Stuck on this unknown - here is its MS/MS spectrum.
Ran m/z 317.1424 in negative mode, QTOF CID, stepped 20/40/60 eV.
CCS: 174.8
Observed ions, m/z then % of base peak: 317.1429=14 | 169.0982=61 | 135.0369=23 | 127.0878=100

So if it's [M-H]-, the molecule itself is 317.1424 + 1.0073 = 318.1497 Da.
Tolerance 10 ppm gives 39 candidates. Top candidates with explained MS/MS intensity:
C17H23N2O2P -0.1 ppm, 100%
C9H19FN10S -0.7 ppm, 100%
C16H19FN4O2 +1.5 ppm, 100%
C13H20F2N4O3 -2.1 ppm, 100%
Fragment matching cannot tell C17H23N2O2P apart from C16H19FN4O2; the correct formula is C16H19FN4O2 (+1.5 ppm, RDBE 9).
Which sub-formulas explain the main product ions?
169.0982 C8H13N2O2-, loss of C8H5FN2
135.0369 C7H4FN2-, loss of C9H14N2O2
127.0878 C6H11N2O-, loss of C10H7FN2O
Fragment-to-structure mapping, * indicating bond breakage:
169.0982 *CC(=O)N1CCN(C(C)=O)CC1
135.0369 *Nc1ccc(C#N)cc1F
127.0878 *N1CCN(C(C)=O)CC1
It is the C16H19FN4O2 compound drawn as CC(=O)N1CCN(C(=O)CCNc2ccc(C#N)cc2F)CC1.
